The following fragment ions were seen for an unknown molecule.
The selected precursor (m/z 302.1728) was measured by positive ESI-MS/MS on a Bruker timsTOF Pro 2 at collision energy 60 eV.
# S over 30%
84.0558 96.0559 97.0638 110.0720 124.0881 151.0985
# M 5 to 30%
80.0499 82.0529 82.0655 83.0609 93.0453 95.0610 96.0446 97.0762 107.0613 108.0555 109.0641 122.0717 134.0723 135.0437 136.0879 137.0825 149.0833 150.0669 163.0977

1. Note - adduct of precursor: [M+H]+
2. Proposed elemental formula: C14H19N7O
3. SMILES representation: CCc1ncc(NC(=O)C2Cn3c(C)nnc3CN2C)cn1
4. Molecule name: N-(2-ethylpyrimidin-5-yl)-3,7-dimethyl-5H,6H,7H,8H-[1,2,4]triazolo[4,3-a]pyrazine-6-carboxamide
